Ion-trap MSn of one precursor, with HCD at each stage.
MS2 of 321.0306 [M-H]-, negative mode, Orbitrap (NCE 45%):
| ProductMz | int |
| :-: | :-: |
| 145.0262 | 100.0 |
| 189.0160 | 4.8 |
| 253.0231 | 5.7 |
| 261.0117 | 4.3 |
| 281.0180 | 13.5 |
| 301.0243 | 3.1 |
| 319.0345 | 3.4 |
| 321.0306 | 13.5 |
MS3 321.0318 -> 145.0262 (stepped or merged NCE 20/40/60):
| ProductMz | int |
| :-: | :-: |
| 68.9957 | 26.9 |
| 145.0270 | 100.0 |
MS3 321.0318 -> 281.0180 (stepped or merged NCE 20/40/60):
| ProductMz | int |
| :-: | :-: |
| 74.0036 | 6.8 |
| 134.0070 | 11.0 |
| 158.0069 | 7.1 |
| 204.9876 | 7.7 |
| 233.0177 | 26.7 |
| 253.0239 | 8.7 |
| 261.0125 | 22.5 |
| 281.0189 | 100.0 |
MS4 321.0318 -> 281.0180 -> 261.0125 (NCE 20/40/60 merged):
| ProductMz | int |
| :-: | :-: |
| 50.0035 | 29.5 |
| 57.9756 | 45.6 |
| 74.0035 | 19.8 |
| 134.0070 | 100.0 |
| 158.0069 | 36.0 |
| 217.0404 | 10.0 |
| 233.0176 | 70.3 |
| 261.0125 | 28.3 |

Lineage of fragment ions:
C15H8F3N2OS- -(C8H4N2OS)-> C7H4F3-
C15H8F3N2OS- -(F2H2)-> C15H6FN2OS- -(FH)-> C15H5N2OS-
Best-fit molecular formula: C15H9F3N2OS
Canonical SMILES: c1ccc2nc(NC(=O)c3ccccc3C(F)(F)F)sc2c1
